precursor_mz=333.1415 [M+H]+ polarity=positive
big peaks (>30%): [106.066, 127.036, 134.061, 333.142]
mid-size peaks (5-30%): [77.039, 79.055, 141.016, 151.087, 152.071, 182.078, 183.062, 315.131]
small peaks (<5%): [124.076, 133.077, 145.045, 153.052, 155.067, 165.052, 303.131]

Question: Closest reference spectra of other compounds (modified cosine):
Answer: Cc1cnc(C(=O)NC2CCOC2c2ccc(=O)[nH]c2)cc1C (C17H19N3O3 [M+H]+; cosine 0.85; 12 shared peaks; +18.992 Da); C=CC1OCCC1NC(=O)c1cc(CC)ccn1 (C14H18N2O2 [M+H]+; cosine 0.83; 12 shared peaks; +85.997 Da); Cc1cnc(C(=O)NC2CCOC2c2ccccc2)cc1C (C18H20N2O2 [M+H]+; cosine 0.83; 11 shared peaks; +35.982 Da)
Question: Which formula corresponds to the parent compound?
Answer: C18H18F2N2O2
Question: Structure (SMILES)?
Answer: Cc1cnc(C(=O)NC2CCOC2c2ccc(F)c(F)c2)c(C)c1
Question: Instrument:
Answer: Bruker timsTOF Pro 2
Question: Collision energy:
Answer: stepped 20/40/60 eV
Question: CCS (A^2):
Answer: 180.4
